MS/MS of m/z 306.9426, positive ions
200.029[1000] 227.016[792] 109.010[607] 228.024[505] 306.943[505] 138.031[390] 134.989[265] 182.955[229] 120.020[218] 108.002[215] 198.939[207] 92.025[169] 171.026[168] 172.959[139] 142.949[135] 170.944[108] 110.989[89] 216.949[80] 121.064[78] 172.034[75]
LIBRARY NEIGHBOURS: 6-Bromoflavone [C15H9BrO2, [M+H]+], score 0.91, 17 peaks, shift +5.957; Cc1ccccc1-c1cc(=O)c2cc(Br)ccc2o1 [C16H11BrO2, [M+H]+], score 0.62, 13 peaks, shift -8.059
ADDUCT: [M+H]+
NEUTRAL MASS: 305.9350
FORMULA: C13H7BrO2S
NEUTRAL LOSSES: Br (a bromine radical) to 228.024, BrH (hydrogen bromide) to 227.016
CLASS: 1-benzopyrans
SMILES: O=c1cc(-c2cccs2)oc2ccc(Br)cc12
INSTRUMENT: Orbitrap ID-X
COLLISION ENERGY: NCE 60
